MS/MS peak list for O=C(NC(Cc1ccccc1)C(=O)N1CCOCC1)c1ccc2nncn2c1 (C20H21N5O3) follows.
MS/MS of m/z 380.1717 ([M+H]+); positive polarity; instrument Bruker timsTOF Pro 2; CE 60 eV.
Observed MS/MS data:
119.0482 100
174.0540 73 C10H8NO2+
118.0404 40 C6H4N3+
146.0591 23 C9H8NO+
265.1092 22 C15H13N4O+
205.0763 22
210.1004 18
223.0878 14
247.0987 13 C15H11N4+
141.0703 11
238.0977 9
146.0352 9 C7H4N3O+
CCS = 198.0
